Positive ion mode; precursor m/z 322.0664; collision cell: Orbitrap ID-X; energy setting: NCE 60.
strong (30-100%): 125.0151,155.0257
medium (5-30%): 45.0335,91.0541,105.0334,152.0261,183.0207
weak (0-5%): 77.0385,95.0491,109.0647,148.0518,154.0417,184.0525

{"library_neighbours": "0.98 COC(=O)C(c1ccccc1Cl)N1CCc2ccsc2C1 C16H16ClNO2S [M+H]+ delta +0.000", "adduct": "[M+H]+", "candidate_formulas": "C7H18ClFN5O2PS (0.0 ppm), C16H16ClNO2S (+0.3 ppm), C13H11N3O7 (-1.8 ppm), C7H17Cl2N5O5 (-4.8 ppm); 36 CHNOPSFCl formulas within 5 ppm", "formula": "C16H16ClNO2S", "diagnostic_ions": "125.0151 = chlorobenzyl, 91.0541 = benzyl/tropylium", "class": "Organic acids and derivatives > Carboxylic acids and derivatives > Amino acids, peptides, and analogues", "groups": "ester; methoxy; tertiary amine; benzene ring; thiophene; aryl chloride", "name": "clopidogrel", "smiles": "COC(=O)C(c1ccccc1Cl)N1CCc2sccc2C1"}
